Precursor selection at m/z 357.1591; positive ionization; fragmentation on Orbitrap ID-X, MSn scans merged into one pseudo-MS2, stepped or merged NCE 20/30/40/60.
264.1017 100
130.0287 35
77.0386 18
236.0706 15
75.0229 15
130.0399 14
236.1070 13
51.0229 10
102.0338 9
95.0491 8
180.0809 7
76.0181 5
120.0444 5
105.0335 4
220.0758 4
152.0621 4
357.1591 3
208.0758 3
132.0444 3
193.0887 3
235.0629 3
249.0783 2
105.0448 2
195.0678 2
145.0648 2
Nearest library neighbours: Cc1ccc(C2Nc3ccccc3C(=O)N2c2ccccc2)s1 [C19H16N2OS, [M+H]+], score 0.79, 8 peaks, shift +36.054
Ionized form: [M+H]+
Neutral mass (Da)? 356.1525
Which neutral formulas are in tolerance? C13H26F2N4OS2 (+0.6 ppm), C15H30ClFN2S2 (-1.3 ppm), C15H21F5N2O2 (-1.4 ppm), C23H20N2O2 (-1.8 ppm); 35 CHNOPSFCl formulas within 5 ppm
Suggest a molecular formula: C23H20N2O2
What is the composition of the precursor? C23H21N2O2+
Translate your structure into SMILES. C1(C)Cc2cc(C3Nc4ccccc4C(=O)N3c3ccccc3)ccc2O1
